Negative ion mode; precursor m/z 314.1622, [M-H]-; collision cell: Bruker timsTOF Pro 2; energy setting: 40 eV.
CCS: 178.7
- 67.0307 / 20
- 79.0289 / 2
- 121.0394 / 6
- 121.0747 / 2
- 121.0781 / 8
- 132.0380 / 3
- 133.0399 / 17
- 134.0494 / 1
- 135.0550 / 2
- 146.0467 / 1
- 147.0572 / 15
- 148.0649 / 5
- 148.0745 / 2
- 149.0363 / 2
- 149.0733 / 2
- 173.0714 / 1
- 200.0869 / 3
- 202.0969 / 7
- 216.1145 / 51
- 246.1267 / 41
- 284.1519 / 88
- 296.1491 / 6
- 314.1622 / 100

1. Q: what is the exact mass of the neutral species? 315.1695
2. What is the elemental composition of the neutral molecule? C16H21N5O2
3. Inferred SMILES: O=C(c1c[nH]nc1C1CCOCC1)N1CCC(n2cccn2)C1
